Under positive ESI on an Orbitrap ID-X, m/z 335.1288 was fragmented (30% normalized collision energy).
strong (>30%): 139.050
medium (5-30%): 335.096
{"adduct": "[M+H]+", "neutral_mass": "334.1212", "formula": "C14H18N6O2S", "smiles": "Cn1cc(S(=O)(=O)N2CC3CN(c4cnccn4)CC3C2)cn1"}
